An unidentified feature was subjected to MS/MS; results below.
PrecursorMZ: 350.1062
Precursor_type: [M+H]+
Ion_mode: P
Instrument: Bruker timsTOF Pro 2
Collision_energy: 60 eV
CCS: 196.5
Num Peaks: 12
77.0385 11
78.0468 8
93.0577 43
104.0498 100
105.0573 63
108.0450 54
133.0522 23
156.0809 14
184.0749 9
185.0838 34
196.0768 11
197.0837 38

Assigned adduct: [M+H]+. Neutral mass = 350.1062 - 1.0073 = 349.0989 Da.
Taking C17H19NO5S from the 86 candidates at 10 ppm (+1.5 ppm error, RDBE 9).
Candidate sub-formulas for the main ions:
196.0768 C13H10NO+, loss of C4H10O4S
184.0749 C12H10NO+, loss of C5H10O4S
156.0809 C11H10N+, loss of C6H10O5S
133.0522 C8H7NO+, loss of C9H13O4S
108.0450 C6H6NO+, loss of C11H14O4S
105.0573 C7H7N+, loss of C10H13O5S
104.0498 C7H6N+, loss of C10H14O5S
93.0577 C6H7N+, loss of C11H13O5S
77.0385 C6H5+, loss of C11H15NO5S; phenyl
Annotation: CCOCC(=O)Nc1ccc(Oc2ccc(S(C)(=O)=O)cc2)cc1, C17H19NO5S
